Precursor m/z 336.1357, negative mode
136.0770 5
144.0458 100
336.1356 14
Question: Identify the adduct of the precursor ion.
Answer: [M-H]-
Question: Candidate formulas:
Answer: C19H19N3O3 (+1.0 ppm), C16H23ClF3NO (+2.8 ppm), C17H24NO4P (-3.9 ppm), C19H19F4N (-7.1 ppm), C12H24N3O6P (+8.0 ppm); 50 CHNOPSFCl formulas within 10 ppm
Question: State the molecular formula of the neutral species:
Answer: C19H19N3O3
Question: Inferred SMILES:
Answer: O=C(NCCc1ccc(O)cc1)NCc1cc(-c2ccccc2)on1
Question: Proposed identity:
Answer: 1-[2-(4-hydroxyphenyl)ethyl]-3-[(5-phenyl-1,2-oxazol-3-yl)methyl]urea
Question: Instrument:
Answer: Bruker timsTOF Pro 2
Question: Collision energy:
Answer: 20 eV
Question: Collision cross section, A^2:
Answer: 186.4
